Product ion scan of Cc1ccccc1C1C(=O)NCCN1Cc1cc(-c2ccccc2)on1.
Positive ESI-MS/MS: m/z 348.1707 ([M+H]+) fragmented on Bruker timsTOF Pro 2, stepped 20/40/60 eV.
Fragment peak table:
S [30-100%]: 320.1768
M [5-30%]: 77.0389 103.0548 105.0341 105.0704 120.0814 132.0815 160.0767 175.1241 190.1106 201.1032 256.1082 277.1345 348.1716
W [0-5%]: 172.0761
